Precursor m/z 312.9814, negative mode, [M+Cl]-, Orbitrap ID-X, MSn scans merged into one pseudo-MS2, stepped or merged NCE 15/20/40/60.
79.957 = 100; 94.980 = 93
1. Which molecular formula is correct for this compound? C6H14O8S2
2. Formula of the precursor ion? C6H14ClO8S2-
3. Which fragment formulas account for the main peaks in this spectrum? 94.980 CH3O3S-, 79.957 O3S-
4. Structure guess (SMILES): CS(=O)(=O)OCC(O)C(O)COS(C)(=O)=O
5. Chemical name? Treosulfan
